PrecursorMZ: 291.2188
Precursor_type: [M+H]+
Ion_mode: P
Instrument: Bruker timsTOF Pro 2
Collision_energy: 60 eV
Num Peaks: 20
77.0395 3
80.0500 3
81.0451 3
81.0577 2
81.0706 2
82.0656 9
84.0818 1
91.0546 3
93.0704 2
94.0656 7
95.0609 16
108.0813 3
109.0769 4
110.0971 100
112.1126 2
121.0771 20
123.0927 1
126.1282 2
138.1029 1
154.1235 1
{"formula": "C16H26N4O", "smiles": "CC(CC(=O)N1CCCc2n[nH]cc2C1)C1CCCNC1", "name": "3-(piperidin-3-yl)-1-{2H,4H,5H,6H,7H,8H-pyrazolo[4,3-c]azepin-5-yl}butan-1-one"}
